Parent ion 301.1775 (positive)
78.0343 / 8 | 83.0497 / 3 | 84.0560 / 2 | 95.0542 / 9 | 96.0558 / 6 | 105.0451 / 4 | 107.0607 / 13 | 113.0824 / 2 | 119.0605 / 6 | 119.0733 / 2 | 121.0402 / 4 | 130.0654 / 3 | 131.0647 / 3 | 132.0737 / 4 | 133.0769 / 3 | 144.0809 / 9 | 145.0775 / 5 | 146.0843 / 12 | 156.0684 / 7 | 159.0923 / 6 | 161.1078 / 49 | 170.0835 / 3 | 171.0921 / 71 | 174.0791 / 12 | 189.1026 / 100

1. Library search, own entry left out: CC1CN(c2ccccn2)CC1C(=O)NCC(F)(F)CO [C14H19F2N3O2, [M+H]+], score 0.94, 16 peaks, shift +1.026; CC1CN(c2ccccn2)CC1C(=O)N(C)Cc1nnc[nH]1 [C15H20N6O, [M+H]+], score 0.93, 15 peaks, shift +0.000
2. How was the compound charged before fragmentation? [M+H]+
3. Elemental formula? C15H20N6O
4. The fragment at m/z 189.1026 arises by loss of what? C4H8N4
5. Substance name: (3S,4S)-4-methyl-N-[(1-methyl-1H-1,2,4-triazol-5-yl)methyl]-1-(pyridin-2-yl)pyrrolidine-3-carboxamide
6. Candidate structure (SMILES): CC1CN(c2ccccn2)CC1C(=O)NCc1ncnn1C
7. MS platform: Bruker timsTOF Pro 2
8. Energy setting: 40 eV
9. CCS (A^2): 166.9
